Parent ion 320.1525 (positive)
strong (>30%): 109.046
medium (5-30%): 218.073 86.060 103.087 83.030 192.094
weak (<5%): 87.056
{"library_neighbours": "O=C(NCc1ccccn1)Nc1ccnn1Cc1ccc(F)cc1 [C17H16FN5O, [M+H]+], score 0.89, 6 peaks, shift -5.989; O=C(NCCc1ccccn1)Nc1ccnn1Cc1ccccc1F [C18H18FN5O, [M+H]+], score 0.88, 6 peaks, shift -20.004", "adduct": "[M+H]+", "neutral_mass": "319.1445", "formula": "C15H18FN5O2", "smiles": "CC(=O)NCCNC(=O)Nc1ccnn1Cc1ccccc1F", "instrument": "Bruker timsTOF Pro 2", "collision_energy": "stepped 20/40/60 eV", "ccs": "172.0"}
